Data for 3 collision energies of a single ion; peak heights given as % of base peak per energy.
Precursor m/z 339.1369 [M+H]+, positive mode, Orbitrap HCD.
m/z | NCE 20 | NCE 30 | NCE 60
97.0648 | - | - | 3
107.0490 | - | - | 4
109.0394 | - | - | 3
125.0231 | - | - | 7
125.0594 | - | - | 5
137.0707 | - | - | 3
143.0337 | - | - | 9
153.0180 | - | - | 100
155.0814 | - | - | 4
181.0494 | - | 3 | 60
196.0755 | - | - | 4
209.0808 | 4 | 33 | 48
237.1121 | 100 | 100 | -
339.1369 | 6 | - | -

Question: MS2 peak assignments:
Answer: 237.1121 C13H17O4+, 209.0808 C11H13O4+
Question: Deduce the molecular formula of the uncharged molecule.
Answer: C16H22N2O4S
Question: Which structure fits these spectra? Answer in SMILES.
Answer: CCOc1cc(C(=O)NC2=NCCS2)cc(OCC)c1OCC
Question: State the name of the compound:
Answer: N-(4,5-dihydro-1,3-thiazol-2-yl)-3,4,5-triethoxybenzamide
